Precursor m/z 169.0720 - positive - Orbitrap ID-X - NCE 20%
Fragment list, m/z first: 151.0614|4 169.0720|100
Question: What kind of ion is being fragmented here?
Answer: [M+H]+
Question: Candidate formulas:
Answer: C6H8N4O2 (0.0 ppm)
Question: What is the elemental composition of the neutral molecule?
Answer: C6H8N4O2
Question: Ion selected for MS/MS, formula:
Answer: C6H9N4O2+
Question: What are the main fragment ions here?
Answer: 151.0614 C6H7N4O+
Question: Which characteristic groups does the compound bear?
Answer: carboxylic acid; guanidine
Question: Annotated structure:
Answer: O=C(O)C1=NC2=NCCCN2N1
Question: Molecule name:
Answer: 4H,5H,6H,7H-[1,2,4]triazolo[1,5-a]pyrimidine-2-carboxylic acid
